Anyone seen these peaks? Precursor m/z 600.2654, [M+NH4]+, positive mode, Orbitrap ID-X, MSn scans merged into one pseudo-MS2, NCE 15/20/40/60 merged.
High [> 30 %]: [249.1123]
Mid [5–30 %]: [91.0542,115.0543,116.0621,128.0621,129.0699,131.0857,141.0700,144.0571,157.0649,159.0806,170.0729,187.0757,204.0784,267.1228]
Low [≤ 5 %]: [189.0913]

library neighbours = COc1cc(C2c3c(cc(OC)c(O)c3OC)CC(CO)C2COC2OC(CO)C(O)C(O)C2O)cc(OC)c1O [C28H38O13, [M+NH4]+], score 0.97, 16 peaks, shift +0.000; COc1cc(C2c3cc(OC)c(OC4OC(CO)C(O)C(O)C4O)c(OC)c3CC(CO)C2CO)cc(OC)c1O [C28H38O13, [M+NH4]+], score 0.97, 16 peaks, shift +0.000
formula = C28H38O13
smiles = COc1cc(C2c3c(cc(OC)c(O)c3OC)CC(COC3OC(CO)C(O)C(O)C3O)C2CO)cc(OC)c1O
